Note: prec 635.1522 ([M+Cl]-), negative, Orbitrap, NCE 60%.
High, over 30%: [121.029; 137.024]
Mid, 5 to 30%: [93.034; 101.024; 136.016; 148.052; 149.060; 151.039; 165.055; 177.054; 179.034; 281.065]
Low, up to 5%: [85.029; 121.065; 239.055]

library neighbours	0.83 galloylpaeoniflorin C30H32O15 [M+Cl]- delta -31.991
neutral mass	600.1843
formula	C30H32O13
fragments	179.034 C9H7O4-, 149.060 C9H9O2-, 137.024 C7H5O3-, 121.029 C7H5O2-, 93.034 C6H5O-
class	Lipids and lipid-like molecules / Prenol lipids
np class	Terpenoids / Monoterpenoids
name	mudanpioside C
smiles	CC12CC3(O)OC(O1)C1(COC(=O)c4ccccc4)C3CC21OC1OC(COC(=O)c2ccc(O)cc2)C(O)C(O)C1O
main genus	Paeonia
